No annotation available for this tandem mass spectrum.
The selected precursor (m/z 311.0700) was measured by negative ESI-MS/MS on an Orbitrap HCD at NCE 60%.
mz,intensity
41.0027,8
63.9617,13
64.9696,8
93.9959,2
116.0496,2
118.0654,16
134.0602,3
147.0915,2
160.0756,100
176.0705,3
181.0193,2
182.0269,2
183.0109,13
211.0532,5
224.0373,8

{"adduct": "[M-H]-", "formula": "C13H16N2O5S", "rdbe": "7", "smiles": "CC(=O)N1CCc2ccc(S(=O)(=O)N(C)CC(=O)O)cc21"}
